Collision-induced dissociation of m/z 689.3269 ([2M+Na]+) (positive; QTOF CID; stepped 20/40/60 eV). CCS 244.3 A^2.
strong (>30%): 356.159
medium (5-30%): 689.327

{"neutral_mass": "333.1689", "formula": "C17H23N3O4", "fragments": "356.159 C17H23N3NaO4+"}
